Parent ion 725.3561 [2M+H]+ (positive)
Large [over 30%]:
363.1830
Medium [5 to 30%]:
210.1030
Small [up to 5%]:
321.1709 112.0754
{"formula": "C21H22N4O2", "fragments": "363.1830 C21H23N4O2+; 321.1709 C19H21N4O+; 210.1030 C13H12N3+", "name": "1-acetyl-N-[3-(1H-1,3-benzodiazol-2-yl)phenyl]piperidine-3-carboxamide", "smiles": "c1ccc(NC(=O)C2CCCN(C(C)=O)C2)cc1-c1nc2ccccc2[nH]1", "instrument": "Bruker timsTOF Pro 2", "collision_energy": "stepped 20/40/60 eV", "ccs": "253.4"}
